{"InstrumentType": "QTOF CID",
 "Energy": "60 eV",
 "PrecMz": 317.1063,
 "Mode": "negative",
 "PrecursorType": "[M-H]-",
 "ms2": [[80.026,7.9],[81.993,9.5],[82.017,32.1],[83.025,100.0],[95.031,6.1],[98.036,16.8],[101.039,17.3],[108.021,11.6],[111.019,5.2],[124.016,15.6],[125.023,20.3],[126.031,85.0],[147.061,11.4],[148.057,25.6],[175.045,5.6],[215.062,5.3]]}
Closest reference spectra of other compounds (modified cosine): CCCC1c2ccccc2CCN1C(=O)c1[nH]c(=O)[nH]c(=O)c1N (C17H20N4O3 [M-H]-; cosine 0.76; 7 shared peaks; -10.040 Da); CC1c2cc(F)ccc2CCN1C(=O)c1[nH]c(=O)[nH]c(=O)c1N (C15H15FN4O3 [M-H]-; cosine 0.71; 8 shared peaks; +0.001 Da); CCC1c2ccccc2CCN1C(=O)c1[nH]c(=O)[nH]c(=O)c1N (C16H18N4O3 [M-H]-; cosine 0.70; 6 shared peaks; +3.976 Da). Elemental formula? C15H15FN4O3. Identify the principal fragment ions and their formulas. 148.057 C9H7FN-, 147.061 C10H8F-, 126.031 C4H4N3O2-, 101.039 C8H5-, 98.036 C3H4N3O-, 83.025 C3H3N2O-, 82.017 C3H2N2O-, 80.026 C3H2N3-. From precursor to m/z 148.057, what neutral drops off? C6H7N3O3. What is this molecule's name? 5-amino-6-(6-fluoro-1-methyl-1,2,3,4-tetrahydroisoquinoline-2-carbonyl)-1,2,3,4-tetrahydropyrimidine-2,4-dione. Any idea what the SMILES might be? CC1c2ccc(F)cc2CCN1C(=O)c1[nH]c(=O)[nH]c(=O)c1N.
